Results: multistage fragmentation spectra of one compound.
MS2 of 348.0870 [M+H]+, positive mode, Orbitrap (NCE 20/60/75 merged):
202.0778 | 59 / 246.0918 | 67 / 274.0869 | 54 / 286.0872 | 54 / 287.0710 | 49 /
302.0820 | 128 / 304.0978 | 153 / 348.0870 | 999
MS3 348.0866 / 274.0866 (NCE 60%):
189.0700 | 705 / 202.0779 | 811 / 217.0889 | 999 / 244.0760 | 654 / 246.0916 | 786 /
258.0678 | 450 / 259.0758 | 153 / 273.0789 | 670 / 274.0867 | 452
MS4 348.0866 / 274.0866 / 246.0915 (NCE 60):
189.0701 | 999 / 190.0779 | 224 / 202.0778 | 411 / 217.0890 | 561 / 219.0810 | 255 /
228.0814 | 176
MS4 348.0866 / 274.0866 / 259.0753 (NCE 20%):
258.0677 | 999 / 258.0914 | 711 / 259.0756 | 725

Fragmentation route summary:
C20H14NO5+, minus C2H2O3 gives C18H12NO2+, minus CO gives C17H12NO+
C20H14NO5+, minus C2H2O3 gives C18H12NO2+, minus HN gives C18H11O2+
1. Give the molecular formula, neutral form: C20H13NO5
2. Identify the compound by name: 5-Aminofluorescein
3. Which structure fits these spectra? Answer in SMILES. Nc1ccc2c(c1)C(=O)OC21c2ccc(O)cc2Oc2cc(O)ccc21
